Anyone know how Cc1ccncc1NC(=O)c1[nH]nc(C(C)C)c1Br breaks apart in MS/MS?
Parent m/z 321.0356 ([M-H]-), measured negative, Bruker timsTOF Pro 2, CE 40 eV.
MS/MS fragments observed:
78.918=100 [Br-] 117.930=48 186.987=16 [C6H8BrN2-] 107.061=3 [C6H7N2-] 133.041=2 [C7H5N2O-]
Collision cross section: 178.3
